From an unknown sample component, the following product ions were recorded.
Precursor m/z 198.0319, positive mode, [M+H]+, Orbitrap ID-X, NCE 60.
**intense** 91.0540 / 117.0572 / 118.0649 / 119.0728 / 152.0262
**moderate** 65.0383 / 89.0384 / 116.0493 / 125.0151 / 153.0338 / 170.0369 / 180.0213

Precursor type [M+H]+; M(neutral) = 198.0319 - 1.0073 = 197.0246 Da.
5 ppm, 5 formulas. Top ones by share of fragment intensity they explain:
C9H8ClNO2 +1.4 ppm, 100%
C8H8NO3P +2.3 ppm, 94%
C7H4FN3O3 +4.8 ppm, 4%
In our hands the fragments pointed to C9H8ClNO2: +1.4 ppm, RDBE 6.
Breaking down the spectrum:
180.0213 C9H7ClNO+, loss of water (H2O)
170.0369 C8H9ClNO+, loss of carbon monoxide (CO)
152.0262 C8H7ClN+, loss of formic acid (or H2O + CO) (CH2O2)
119.0728 C8H9N+, loss of CClO2
118.0649 C8H8N+, loss of CHClO2
117.0572 C8H7N+, loss of CH2ClO2
91.0540 C7H7+, loss of C2H2ClNO2; benzyl/tropylium
Assigned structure O=C(O)c1cc2c(cc1Cl)NCC2; molecular formula C9H8ClNO2.
